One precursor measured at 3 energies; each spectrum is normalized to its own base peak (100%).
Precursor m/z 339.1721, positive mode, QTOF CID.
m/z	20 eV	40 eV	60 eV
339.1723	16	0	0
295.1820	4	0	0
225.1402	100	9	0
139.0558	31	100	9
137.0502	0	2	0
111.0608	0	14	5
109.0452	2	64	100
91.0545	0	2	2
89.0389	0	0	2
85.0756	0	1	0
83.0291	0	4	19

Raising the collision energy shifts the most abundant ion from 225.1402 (C12H18FN2O+) to 109.0452 (C7H6F+).
1. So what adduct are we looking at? [M+H]+
2. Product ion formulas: 225.1402 C12H18FN2O+; 139.0558 C8H8FO+; 111.0608 C7H8F+; 109.0452 C7H6F+; 83.0291 C5H4F+
3. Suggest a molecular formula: C17H23FN2O4
4. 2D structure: c1(OC)ccc(F)cc1CN1CCN(C(=O)C(CC)C(=O)O)CC1
